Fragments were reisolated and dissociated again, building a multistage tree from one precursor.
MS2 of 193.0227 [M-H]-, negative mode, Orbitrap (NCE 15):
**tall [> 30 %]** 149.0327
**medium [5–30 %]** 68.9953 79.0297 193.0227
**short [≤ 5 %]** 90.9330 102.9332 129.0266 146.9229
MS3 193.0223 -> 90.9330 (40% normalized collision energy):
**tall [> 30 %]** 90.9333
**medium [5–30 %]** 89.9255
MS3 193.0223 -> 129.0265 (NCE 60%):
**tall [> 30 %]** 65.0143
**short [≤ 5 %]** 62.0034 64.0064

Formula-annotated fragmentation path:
C6H4F3N2O2- -(CHFO2)-> C5H3F2N2-
FORMULA	C6H5F3N2O2
SMILES	Cn1nc(C(F)(F)F)cc1C(=O)O
